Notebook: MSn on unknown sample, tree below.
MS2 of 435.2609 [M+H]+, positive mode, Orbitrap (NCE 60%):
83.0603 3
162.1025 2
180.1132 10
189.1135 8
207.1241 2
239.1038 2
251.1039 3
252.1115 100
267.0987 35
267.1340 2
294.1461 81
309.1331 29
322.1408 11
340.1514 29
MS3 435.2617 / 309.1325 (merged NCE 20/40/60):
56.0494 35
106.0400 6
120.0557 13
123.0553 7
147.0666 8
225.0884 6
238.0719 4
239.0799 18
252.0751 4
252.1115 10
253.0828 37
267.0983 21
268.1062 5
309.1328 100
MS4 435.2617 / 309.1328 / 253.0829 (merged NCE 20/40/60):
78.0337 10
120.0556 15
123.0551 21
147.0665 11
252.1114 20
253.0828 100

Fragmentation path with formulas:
C23H31N8O+, minus C8H16N gives C15H15N7O+
Question: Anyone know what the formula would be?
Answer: C23H30N8O
Question: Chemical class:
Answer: Diazinanes / Piperazines
Question: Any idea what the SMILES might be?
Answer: C1(n2c(C(=O)N(C)C)cc3cnc(Nc4ccc(N5CCNCC5)cn4)nc32)CCCC1
Question: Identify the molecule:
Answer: Ribociclib
